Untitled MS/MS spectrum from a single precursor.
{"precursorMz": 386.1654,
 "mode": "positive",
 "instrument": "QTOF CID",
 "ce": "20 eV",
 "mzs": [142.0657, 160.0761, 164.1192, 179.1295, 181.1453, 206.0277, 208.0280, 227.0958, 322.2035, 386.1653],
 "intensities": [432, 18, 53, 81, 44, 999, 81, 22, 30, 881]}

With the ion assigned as [M+H]+, the free molecule has mass 386.1654 - 1.0073 = 385.1581.
Formula: C19H23N5O2S, +2.3 ppm, RDBE 11 (one of 87 candidates at 10 ppm).
Breaking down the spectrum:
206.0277 C10H8NO2S+, loss of C9H16N4
181.1453 C9H17N4+, loss of C10H7NO2S
179.1295 C9H15N4+, loss of C10H9NO2S
164.1192 C9H14N3+, loss of C10H10N2O2S
142.0657 C10H8N+, loss of C9H16N4O2S
Parts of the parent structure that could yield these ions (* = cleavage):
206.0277 *S(=O)(=O)Cc1cccc2cccnc12
181.1453 *NC1CCCn2nc(C(C)C)nc21
179.1295 *NC1CCCn2nc(C(C)C)nc21
164.1192 *C1CCCn2nc(C(C)C)nc21
Identified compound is N-[2-(propan-2-yl)-5H,6H,7H,8H-[1,2,4]triazolo[1,5-a]pyridin-8-yl]-1-(quinolin-8-yl)methanesulfonamide; C19H23N5O2S; CC(C)c1nc2n(n1)CCCC2NS(=O)(=O)Cc1cccc2cccnc12
